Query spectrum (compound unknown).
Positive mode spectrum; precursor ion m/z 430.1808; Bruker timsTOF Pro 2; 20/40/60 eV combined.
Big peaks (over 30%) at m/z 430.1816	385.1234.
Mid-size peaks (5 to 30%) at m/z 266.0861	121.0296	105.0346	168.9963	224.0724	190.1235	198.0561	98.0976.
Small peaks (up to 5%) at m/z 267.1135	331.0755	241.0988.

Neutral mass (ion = [M+H]+): 430.1808 - 1.0073 = 429.1735 Da.
formula_candidates=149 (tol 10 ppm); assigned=C22H27N3O4S; error=+3.0 ppm; rdbe=11
Key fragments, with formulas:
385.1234 C20H21N2O4S+, loss of dimethylamine or ethylamine (C2H7N)
267.1135 C16H15N2O2+, loss of C6H13NO2S
266.0861 C13H16NO3S+, loss of C9H12N2O
224.0724 C11H14NO2S+, loss of C11H14N2O2
168.9963 C7H5O3S+, loss of C15H23N3O
105.0346 C7H5O+, loss of C15H23N3O3S; benzoyl
98.0976 C6H12N+, loss of C16H16N2O4S
Verdict: CN(C)C(=O)c1ccc(NC(=O)c2cccc(S(=O)(=O)N3CCCCCC3)c2)cc1 (formula C22H27N3O4S).
